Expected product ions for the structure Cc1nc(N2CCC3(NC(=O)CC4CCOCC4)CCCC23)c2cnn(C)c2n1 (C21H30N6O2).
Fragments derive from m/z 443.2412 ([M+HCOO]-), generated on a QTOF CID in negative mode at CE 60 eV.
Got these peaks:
Dominant [>30%] at m/z 162.0782,271.1674.
Intermediate [5-30%] at m/z 112.0761.
Minor [<5%] at m/z 121.0519,254.1403,222.1501,142.0871,174.0790.
Ion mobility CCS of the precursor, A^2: 212.8
